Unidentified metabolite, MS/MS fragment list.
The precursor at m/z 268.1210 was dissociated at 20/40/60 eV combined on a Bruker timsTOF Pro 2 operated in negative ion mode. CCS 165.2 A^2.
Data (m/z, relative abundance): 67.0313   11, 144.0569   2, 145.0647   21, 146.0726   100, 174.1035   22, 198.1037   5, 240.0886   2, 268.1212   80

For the [M-H]- case the neutral comes to 268.1210 + 1.0073 = 269.1283 Da.
Note: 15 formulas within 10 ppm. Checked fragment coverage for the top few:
C6H17ClFN9 +1.2 ppm, 100%
C11H16FN5O2 -2.0 ppm, 100%
C14H15N5O +2.3 ppm, 100%
C12H20N3O2P -3.9 ppm, 97%
Result: C14H15N5O (+2.3 ppm, RDBE 10). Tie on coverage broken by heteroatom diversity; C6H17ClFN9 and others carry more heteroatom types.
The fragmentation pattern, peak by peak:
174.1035 C10H12N3-, loss of C4H2N2O
146.0726 C8H8N3-, loss of C6H6N2O
67.0313 C3H3N2-, loss of C11H11N3O
Annotation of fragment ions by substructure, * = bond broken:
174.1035 *Nc1nc2cc(C)ccc2n1CC
146.0726 *Nc1nc2cc(C)ccc2n1*
67.0313 *c1cc[nH]n1
Spectrum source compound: c1cc(C)cc2nc(NC(=O)c3cc[nH]n3)n(CC)c12, C14H15N5O.
